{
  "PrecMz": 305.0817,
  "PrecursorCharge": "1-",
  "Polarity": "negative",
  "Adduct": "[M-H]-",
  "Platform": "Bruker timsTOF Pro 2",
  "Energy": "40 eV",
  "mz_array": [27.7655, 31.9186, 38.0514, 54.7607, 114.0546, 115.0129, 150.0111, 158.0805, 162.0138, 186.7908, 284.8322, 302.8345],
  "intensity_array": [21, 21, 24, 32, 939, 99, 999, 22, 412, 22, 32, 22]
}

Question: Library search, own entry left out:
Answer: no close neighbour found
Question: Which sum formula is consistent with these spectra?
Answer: C14H15ClN4O2
Question: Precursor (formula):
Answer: C14H14ClN4O2-
Question: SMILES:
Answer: O=C(O)C1CCCN1Cc1cn(-c2ccc(Cl)cc2)nn1
